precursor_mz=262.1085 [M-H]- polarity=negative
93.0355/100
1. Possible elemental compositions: C14H17NO4 (+0.1 ppm), C8H18N5O3P (+4.0 ppm), C7H14FN7O3 (+5.9 ppm); 15 CHNOPSFCl formulas within 10 ppm
2. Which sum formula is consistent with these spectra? C14H17NO4
3. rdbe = 7
4. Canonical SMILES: CC(CNC(=O)C1CC1C(=O)O)Oc1ccccc1
5. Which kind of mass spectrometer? Bruker timsTOF Pro 2
6. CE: 60 eV
7. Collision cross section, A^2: 166.2
